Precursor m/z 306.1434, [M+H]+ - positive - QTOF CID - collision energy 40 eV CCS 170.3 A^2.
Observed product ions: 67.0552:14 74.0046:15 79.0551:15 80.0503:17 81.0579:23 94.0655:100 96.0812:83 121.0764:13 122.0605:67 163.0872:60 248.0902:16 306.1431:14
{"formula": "C13H18F3N3O2", "smiles": "OC(C)(CNC(=O)c1cnc(C)nc1C(C)C)C(F)(F)F", "name": "2-methyl-4-(propan-2-yl)-N-(3,3,3-trifluoro-2-hydroxy-2-methylpropyl)pyrimidine-5-carboxamide"}
